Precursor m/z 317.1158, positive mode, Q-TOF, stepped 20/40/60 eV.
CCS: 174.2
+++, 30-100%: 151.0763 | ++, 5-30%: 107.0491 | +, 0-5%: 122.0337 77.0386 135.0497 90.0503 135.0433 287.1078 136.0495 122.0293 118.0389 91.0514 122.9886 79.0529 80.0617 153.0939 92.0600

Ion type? [M+H]+. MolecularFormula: C13H20N2O5S. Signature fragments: 107.0491 = hydroxybenzyl; 77.0386 = phenyl. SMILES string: C(NC(=O)CN(C)S(C)(=O)=O)c1ccc(OC)c(OC)c1.
